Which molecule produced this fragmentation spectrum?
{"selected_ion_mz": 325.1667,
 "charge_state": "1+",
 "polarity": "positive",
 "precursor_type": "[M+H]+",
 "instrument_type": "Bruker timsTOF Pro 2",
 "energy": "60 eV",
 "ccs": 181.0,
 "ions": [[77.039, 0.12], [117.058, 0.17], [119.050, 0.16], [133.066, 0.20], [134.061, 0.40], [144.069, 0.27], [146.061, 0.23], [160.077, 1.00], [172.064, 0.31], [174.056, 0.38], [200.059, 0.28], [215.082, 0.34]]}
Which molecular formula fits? C18H20N4O2. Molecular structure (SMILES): COc1cccc(-c2nc(C(=O)NC3CCC(C#N)C3)c(C)[nH]2)c1. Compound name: N-(3-cyanocyclopentyl)-2-(3-methoxyphenyl)-5-methyl-1H-imidazole-4-carboxamide.
